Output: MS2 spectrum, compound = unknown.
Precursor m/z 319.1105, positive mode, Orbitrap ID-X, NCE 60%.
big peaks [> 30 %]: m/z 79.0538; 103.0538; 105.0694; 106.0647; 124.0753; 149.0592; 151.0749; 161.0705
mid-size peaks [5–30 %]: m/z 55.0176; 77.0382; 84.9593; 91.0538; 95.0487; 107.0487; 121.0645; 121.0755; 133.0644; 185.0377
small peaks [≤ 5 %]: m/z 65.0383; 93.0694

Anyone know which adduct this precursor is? [M+H]+
Which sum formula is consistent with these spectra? C16H18N2O3S
Assigned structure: Cc1cccnc1CNS(=O)(=O)c1ccc2c(c1)CC(C)O2
